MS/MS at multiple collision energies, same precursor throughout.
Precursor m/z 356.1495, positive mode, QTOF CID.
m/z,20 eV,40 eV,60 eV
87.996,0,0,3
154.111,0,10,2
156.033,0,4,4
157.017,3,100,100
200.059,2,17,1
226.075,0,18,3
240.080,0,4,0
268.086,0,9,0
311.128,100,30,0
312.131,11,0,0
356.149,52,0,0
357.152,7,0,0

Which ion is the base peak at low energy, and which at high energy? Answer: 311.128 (C14H20ClN4O2+) and 157.017 (C6H6ClN2O+), respectively.
{"adduct": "[M+H]+", "fragments": "311.128 C14H20ClN4O2+, 226.075 C10H13ClN3O+, 200.059 C8H11ClN3O+, 157.017 C6H6ClN2O+", "formula": "C15H22ClN5O3", "smiles": "Cc1c(Cl)c(C(=O)N2CCN(C3(C(N)=O)CCOC3)CC2)nn1C", "name": "3-[4-(4-chloro-1,5-dimethyl-1H-pyrazole-3-carbonyl)piperazin-1-yl]oxolane-3-carboxamide"}
